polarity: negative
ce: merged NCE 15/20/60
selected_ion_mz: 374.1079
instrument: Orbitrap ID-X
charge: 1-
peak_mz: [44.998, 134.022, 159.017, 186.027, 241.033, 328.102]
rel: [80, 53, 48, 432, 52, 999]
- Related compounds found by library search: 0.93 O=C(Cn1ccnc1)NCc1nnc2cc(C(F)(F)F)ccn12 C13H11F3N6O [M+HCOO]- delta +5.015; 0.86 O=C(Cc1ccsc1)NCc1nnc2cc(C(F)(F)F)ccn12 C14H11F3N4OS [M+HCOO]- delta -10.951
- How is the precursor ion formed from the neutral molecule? [M+HCOO]-
- State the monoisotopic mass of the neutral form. 329.1100
- what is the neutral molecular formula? C13H14F3N5O2
- Annotate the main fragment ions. 328.102 C13H13F3N5O2-
- Which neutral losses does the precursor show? CH2O2 (formic acid from the adduct) to 328.102
- What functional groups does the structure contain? urea, pyridine, morpholine, trifluoromethyl
- Identify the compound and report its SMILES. O=C(NCc1nnc2cc(C(F)(F)F)ccn12)N1CCOCC1
